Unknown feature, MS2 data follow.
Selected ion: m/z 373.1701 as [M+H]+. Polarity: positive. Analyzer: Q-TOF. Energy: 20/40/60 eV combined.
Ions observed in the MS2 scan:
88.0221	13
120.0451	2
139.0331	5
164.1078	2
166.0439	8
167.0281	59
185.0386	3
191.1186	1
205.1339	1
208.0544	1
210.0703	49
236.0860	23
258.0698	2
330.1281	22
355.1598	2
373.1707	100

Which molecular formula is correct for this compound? C19H24N4O2S. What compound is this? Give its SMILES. CCOc1ccccc1N1CCN(C(=O)c2csc(NC3CC3)n2)CC1.
